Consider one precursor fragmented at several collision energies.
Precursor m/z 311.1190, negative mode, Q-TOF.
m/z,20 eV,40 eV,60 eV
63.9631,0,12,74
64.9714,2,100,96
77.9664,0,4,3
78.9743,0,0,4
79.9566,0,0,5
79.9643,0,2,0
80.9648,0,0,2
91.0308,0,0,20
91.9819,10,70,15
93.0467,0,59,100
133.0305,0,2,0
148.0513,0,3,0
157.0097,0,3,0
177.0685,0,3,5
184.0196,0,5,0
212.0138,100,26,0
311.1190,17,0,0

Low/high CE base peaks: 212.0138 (C7H6N3O3S-) / 93.0467 (C5H5N2-).
Which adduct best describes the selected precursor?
[M-H]-
Formula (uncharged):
C13H20N4O3S
Proposed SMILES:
O=S(=O)(NCC(=O)Nc1ccccn1)N1CCCC(C)C1
